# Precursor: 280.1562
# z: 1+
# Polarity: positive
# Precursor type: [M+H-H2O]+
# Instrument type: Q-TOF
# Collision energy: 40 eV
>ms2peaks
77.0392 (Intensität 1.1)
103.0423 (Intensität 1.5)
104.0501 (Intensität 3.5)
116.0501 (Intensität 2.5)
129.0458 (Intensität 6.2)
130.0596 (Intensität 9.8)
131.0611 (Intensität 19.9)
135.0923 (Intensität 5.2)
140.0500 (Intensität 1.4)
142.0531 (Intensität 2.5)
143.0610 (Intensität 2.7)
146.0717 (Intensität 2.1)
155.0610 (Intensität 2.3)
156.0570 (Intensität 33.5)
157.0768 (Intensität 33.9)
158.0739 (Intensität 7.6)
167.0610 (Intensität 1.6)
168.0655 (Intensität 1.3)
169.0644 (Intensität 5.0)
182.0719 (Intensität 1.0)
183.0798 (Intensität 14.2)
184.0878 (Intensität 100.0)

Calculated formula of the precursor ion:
C16H18N5+
Note: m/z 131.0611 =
C8H7N2+
Which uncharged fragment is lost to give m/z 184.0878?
C5H8N2
Write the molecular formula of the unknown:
C16H19N5O
What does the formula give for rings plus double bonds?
10
What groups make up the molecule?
amide; tertiary amine; pyridine; pyrrolidine
What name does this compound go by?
N-{[(2R,3S)-1-methyl-2-(pyridin-3-yl)pyrrolidin-3-yl]methyl}pyrazine-2-carboxamide
Which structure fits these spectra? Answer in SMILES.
n1ccnc(C(=O)NCC2CCN(C)C2c2cccnc2)c1
